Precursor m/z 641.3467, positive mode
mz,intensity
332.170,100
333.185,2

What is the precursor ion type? [2M+Na]+. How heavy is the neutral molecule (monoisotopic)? 309.1801. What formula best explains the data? C14H23N5O3. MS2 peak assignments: 332.170 C14H23N5NaO3+. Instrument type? Bruker timsTOF Pro 2. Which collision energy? 20 eV. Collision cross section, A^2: 256.0.
